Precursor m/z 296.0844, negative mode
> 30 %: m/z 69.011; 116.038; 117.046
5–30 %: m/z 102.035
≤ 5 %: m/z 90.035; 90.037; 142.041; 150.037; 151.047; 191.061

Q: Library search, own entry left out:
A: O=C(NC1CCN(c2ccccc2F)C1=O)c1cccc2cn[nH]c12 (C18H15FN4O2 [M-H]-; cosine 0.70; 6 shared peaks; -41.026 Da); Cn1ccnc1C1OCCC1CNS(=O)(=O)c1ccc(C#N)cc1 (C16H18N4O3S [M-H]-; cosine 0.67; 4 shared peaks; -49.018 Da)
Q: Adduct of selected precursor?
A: [M-H]-
Q: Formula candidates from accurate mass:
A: C16H12FN3O2 (+1.1 ppm), C14H17FNO3P (-4.5 ppm), C11H15N5O3S (+7.1 ppm), C9H17F2N5S2 (+7.9 ppm); 35 CHNOPSFCl formulas within 10 ppm
Q: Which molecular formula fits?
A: C16H12FN3O2
Q: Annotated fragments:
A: 117.046 C7H5N2-; 116.038 C7H4N2-; 69.011 C2HN2O-
Q: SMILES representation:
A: n1conc1-c1cccc(C(=O)Nc2cc(F)ccc2C)c1
Q: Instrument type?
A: Bruker timsTOF Pro 2
Q: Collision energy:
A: 60 eV
Q: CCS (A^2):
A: 168.6
